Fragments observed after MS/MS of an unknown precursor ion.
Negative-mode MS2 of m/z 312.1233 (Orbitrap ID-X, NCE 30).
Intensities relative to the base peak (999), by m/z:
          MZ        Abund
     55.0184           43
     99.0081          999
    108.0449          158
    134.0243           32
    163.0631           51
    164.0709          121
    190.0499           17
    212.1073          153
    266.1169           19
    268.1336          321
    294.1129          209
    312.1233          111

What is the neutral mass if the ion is [M-H]-? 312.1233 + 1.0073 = 313.1306 Da.
Of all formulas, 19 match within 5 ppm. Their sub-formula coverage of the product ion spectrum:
C8H17F2N7O4 -1.4 ppm, 98%
C18H19NO4 -2.7 ppm, 100%
C9H21FN5O4P -3.0 ppm, 93%
Looks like C18H19NO4 is the answer: fragments fit, -2.7 ppm, RDBE 10.
The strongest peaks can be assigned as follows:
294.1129 C18H16NO3-, loss of water (H2O)
268.1336 C17H18NO2-, loss of carbon dioxide (CO2)
212.1073 C14H14NO-, loss of C4H4O3
164.0709 C9H10NO2-, loss of C9H8O2
163.0631 C9H9NO2-, loss of C9H9O2
134.0243 C7H4NO2-, loss of C11H14O2
108.0449 C6H6NO-, loss of C12H12O3
99.0081 C4H3O3-, loss of C14H15NO
55.0184 C3H3O-, loss of C15H15NO3
This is 4-oxo-4-[3-(2-phenylethoxy)anilino]butanoic acid (C18H19NO4): O=C(O)CCC(=O)Nc1cccc(OCCc2ccccc2)c1
